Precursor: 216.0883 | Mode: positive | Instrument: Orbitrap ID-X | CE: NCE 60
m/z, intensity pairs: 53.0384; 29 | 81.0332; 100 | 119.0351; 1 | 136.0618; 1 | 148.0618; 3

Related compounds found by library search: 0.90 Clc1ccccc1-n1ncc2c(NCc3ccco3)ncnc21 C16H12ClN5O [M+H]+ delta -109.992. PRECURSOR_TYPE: [M+H]+. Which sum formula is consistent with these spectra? C10H9N5O. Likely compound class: Organoheterocyclic compounds > Imidazopyrimidines > Purines and purine derivatives. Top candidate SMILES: c1coc(CNc2ncnc3nc[nH]c23)c1. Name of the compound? kinetin. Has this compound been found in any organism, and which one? Oryza sativa, Cocos nucifera.
